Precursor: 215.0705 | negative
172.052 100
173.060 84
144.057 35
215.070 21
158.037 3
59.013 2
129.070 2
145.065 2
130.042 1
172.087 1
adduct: [M-H]-
neutral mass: 216.0786
candidate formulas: C7H13N4O2P (+0.8 ppm), C8H12F4O2 (+2.0 ppm), C13H12O3 (-4.0 ppm); 6 CHNOPSFCl formulas within 5 ppm
formula: C13H12O3
fragments: 173.060 C11H9O2-; 172.052 C11H8O2-; 158.037 C10H6O2-; 144.057 C10H8O-
class: Naphthalenes
np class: Polyketides; Naphthalenes; Naphthalenes and derivatives
groups: ketone, phenol, benzene ring
smiles: CC(=O)c1c(C)cc2cccc(O)c2c1O
name: Nepodin
reported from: Rumex japonicus, Stypandra glauca, Rumex nepalensis and 14 more
instrument: Orbitrap ID-X
collision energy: NCE 60%
